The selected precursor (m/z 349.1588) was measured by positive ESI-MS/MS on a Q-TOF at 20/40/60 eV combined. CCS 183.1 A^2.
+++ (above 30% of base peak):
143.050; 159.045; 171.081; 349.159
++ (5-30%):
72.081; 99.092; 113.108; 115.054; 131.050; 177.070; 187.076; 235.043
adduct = [M+H]+
formula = C18H24N2O3S
groups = tertiary amine, sulfonamide, benzene ring, piperazine
smiles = CCOc1ccc(S(=O)(=O)N2CCN(CC)CC2)c2ccccc12
